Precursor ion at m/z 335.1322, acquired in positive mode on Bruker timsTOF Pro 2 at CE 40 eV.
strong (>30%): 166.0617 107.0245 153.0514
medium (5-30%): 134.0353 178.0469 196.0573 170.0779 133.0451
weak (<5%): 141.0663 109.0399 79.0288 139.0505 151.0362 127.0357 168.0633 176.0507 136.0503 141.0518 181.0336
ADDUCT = [M+H]+
FORMULA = C16H16F2N4O2
RDBE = 10
SMILES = COCc1cc(NC(=O)N2CCc3c(F)cc(F)cc3C2)ncn1
NAME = 5,7-difluoro-N-[6-(methoxymethyl)pyrimidin-4-yl]-1,2,3,4-tetrahydroisoquinoline-2-carboxamide
